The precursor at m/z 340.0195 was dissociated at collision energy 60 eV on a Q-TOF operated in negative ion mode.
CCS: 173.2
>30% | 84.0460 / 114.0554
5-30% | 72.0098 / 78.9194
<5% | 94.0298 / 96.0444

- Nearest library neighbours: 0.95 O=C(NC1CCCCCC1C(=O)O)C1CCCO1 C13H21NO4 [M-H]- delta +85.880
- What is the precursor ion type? [M-H]-
- Give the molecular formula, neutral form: C14H16BrNO4
- Annotate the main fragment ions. 114.0554 C5H8NO2-, 96.0444 C5H6NO-, 84.0460 C4H6NO-, 78.9194 Br-, 72.0098 C2H2NO2-
- Identify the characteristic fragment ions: 78.9194 = bromide
- IHD? 7
- Enter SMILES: O=C(O)CC(NC(=O)C1CCCO1)c1cccc(Br)c1
- Best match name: 3-(3-bromophenyl)-3-[(oxolan-2-yl)formamido]propanoic acid
